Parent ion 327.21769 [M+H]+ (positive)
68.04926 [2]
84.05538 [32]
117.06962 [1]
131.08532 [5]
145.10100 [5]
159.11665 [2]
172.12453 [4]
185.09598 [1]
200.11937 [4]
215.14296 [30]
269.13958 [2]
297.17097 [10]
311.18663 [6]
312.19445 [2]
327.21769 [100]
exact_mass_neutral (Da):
326.2107
Candidate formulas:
C19H34S2 (+0.7 ppm), C19H26N4O (-0.8 ppm), C11H28ClFN8 (-1.6 ppm); 11 CHNOPSFCl formulas within 5 ppm
What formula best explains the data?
C19H26N4O
Top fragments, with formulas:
297.17097 C17H21N4O+, 215.14296 C15H19O+, 84.05538 C3H6N3+
Structure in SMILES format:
Cn1nncc1CNC(=O)c1ccc2c(c1)C(C)(C)CCC2(C)C
MS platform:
Orbitrap ID-X
CE:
stepped or merged NCE 20/60
